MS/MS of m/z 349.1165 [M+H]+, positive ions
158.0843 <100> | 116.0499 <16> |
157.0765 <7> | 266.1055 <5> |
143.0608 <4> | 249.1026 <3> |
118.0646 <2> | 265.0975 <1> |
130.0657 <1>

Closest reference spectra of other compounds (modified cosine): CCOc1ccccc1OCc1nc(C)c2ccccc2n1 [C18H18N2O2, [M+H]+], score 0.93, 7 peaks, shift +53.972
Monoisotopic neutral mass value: 348.1086
What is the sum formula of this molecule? C18H15F3N2O2
Q: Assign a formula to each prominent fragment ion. 266.1055 C16H14N2O2+; 158.0843 C10H10N2+; 157.0765 C10H9N2+; 143.0608 C9H7N2+
Name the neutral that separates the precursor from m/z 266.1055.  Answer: C2H2F3
2D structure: n1c(COc2ccccc2OCC(F)(F)F)nc2ccccc2c1C
Instrument: Bruker timsTOF Pro 2
Energy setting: 40 eV
Collision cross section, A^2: 171.2
